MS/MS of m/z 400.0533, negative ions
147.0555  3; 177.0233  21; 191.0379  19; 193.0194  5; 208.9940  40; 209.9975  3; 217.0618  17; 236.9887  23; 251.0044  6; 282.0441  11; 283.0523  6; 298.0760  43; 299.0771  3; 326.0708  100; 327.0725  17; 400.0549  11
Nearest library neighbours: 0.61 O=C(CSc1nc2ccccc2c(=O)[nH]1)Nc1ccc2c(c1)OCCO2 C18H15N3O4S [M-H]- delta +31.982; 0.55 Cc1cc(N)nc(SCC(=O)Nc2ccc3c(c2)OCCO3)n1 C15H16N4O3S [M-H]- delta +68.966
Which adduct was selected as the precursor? [M-H]-
Formula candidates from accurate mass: C19H16ClN3O3S (+1.2 ppm), C18H21Cl2NO3S (-3.3 ppm), C12H20Cl2F3NO6 (-3.5 ppm), C11H19F4NO6S2 (+4.0 ppm); 212 CHNOPSFCl formulas within 10 ppm
What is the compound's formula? C19H16ClN3O3S
Total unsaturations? 13
Translate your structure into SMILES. COc1cccc(NC(=O)CSc2nccn(-c3cccc(Cl)c3)c2=O)c1
Which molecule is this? 2-{[4-(3-chlorophenyl)-3-oxo-3,4-dihydropyrazin-2-yl]sulfanyl}-N-(3-methoxyphenyl)acetamide
Which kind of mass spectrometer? Bruker timsTOF Pro 2
Collision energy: 20/40/60 eV combined
CCS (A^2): 192.7
